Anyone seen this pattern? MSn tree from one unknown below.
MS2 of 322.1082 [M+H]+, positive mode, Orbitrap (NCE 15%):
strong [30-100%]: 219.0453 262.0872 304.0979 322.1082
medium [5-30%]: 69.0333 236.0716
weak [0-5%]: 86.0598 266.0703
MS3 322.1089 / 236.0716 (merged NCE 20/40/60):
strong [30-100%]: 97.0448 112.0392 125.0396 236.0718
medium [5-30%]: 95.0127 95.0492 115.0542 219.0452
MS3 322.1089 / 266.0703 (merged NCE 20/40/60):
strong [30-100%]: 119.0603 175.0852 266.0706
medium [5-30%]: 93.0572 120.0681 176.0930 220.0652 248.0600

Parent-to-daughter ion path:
C16H17FNO5+, minus C4H6O2 gives C12H11FNO3+
formula	C16H16FNO5
smiles	CC(CC(=O)O)NC(=O)c1ccc(COc2ccc(F)cc2)o1
